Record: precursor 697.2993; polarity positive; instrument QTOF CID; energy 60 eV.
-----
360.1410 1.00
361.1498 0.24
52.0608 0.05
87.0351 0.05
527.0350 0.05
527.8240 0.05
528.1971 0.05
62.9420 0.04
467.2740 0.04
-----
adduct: [2M+Na]+
formula: C17H24ClN3O2
